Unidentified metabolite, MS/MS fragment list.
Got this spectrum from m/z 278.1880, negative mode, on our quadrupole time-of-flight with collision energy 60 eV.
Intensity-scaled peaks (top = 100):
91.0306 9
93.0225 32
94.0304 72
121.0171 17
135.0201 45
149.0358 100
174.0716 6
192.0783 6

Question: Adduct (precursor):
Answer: [M-H]-
Question: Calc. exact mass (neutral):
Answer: 279.1947
Question: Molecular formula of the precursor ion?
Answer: C15H24N3O2-
Question: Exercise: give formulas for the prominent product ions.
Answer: 149.0358 C7H5N2O2-; 135.0201 C6H3N2O2-; 94.0304 C5H4NO-
Question: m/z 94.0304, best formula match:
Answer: C5H4NO-
Question: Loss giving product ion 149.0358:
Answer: C8H19N
Question: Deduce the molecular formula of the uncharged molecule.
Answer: C15H25N3O2
Question: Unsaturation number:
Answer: 5
Question: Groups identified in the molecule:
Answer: amide, phenol, tertiary amine, pyridine
Question: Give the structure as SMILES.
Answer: CCC(CC)C(CNC(=O)c1ccc(O)nc1)N(C)C
